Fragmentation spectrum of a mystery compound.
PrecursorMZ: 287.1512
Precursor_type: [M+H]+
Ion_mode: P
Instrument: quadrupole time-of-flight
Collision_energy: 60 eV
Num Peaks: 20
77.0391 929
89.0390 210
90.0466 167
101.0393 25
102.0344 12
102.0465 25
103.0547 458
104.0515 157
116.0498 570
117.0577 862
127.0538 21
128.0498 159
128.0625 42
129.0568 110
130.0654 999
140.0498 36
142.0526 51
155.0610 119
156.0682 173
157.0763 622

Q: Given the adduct [M+H]+, what is the neutral mass? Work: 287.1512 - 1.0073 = 286.1439 Da.
Accurate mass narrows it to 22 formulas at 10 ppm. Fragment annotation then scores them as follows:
C8H18N10S +0.9 ppm, 57%
C15H18N4O2 +3.3 ppm, 97%
C8H15FN10O +8.7 ppm, 100%
C10H16F2N8 -9.3 ppm, 81%
Coverage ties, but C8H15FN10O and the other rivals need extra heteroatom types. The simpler C15H18N4O2 is right (+3.3 ppm; RDBE 9).
Explained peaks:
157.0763 C10H9N2+, loss of C5H10N2O2
156.0682 C10H8N2+, loss of C5H11N2O2
155.0610 C10H7N2+, loss of C5H12N2O2
128.0498 C9H6N+, loss of C6H13N3O2
77.0391 C6H5+, loss of C9H14N4O2; phenyl
Candidate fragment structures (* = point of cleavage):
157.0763 *Cc1ccn(-c2ccccc2)n1
156.0682 *Cc1ccn(-c2ccccc2)n1
155.0610 *Cc1ccn(-c2ccccc2)n1
77.0391 *c1ccccc1
The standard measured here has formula C15H18N4O2 and structure NC(=O)C1CN(Cc2ccn(-c3ccccc3)n2)CCO1.
